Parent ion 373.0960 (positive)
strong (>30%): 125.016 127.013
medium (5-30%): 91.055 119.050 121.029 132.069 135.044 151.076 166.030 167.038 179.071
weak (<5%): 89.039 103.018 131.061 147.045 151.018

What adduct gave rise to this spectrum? [M+H]+. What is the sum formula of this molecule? C19H17ClN2O4. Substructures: ester; methoxy; benzene ring; aryl chloride. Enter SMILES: COC(=O)c1ccc(OC(C)c2nc(Cc3ccc(Cl)cc3)no2)cc1. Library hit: methyl 4-(1-{3-[(4-chlorophenyl)methyl]-1,2,4-oxadiazol-5-yl}ethoxy)benzoate. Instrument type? Bruker timsTOF Pro 2. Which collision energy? 40 eV. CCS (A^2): 180.6.
